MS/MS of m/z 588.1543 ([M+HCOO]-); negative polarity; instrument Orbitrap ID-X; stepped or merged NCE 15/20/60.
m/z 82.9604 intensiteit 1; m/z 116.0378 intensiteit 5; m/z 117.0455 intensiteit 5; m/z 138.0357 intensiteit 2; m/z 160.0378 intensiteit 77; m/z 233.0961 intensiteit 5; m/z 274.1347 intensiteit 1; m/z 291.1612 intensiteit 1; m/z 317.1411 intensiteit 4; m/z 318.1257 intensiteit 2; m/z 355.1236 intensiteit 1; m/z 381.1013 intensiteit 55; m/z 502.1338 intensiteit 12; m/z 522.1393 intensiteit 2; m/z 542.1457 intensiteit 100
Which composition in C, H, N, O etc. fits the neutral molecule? C26H24F3N5O3S. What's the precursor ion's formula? C27H25F3N5O5S-. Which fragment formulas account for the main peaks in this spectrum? 542.1457 C26H23F3N5O3S-; 317.1411 C19H17N4O-; 160.0378 C7H5F3N-; 117.0455 C7H5N2-. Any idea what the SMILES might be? NS(=O)(=O)c1ccc(-n2nc(CCCNC(=O)Nc3ccc(C(F)(F)F)cc3)cc2-c2ccccc2)cc1. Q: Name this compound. PTUPB.
